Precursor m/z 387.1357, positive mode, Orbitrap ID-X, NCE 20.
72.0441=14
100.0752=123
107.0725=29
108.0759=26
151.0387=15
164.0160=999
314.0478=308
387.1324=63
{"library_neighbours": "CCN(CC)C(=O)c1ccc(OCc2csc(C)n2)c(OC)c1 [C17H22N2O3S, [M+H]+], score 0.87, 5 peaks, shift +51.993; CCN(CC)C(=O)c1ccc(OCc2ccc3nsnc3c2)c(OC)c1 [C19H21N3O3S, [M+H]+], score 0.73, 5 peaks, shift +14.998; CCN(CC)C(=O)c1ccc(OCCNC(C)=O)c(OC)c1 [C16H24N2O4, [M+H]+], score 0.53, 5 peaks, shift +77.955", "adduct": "[M+H]+", "formula": "C20H22N2O4S", "fragments": "314.0478 C16H12NO4S+; 164.0160 C8H6NOS+; 100.0752 C5H10NO+", "smiles": "COc1cc(C(=O)N(CC)CC)ccc1OCc1csc(-c2ccco2)n1", "name": "N,N-diethyl-4-{[2-(2-furyl)-1,3-thiazol-4-yl]methoxy}-3-methoxybenzamide"}
